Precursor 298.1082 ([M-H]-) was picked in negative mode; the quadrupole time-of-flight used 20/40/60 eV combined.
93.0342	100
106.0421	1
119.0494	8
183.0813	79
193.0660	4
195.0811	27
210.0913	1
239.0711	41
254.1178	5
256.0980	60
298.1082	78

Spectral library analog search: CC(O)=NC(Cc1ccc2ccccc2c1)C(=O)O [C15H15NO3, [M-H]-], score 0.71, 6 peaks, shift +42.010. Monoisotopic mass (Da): 299.1158. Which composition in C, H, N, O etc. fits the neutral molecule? C17H17NO4. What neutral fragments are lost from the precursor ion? C2H2O (ketene) to 256.0980. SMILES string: CC(=O)NC(Cc1cccc(Oc2ccccc2)c1)C(=O)O.
